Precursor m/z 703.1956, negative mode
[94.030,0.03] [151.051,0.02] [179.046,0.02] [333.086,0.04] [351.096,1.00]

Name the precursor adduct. [2M-H]-. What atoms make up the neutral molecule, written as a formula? C17H15F3N2O3. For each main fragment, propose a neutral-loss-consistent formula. 351.096 C17H14F3N2O3-, 333.086 C17H12F3N2O2-. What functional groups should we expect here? amide, alcohol, benzene ring, pyridine, pyrrolidine, trifluoromethyl. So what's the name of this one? 6-{4-hydroxy-2-[2-(trifluoromethyl)phenyl]pyrrolidine-1-carbonyl}-1,2-dihydropyridin-2-one. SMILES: O=C(c1cccc(=O)[nH]1)N1CC(O)CC1c1ccccc1C(F)(F)F. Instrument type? Bruker timsTOF Pro 2. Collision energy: 40 eV. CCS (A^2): 240.6.
